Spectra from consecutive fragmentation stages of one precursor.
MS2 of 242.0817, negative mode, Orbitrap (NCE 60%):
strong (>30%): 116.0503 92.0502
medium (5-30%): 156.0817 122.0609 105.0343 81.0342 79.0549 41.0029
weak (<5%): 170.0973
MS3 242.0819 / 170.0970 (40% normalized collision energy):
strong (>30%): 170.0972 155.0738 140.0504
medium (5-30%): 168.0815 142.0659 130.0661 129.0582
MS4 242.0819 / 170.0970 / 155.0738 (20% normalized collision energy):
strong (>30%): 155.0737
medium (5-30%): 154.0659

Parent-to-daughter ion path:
C14H12NO3-, minus C2O3 gives C12H12N-, minus CH3 gives C11H9N-
1. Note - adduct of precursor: [M-H]-
2. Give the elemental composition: C14H13NO3
3. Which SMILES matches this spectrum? Cc1cc(=O)n(-c2ccccc2)c(C)c1C(=O)O
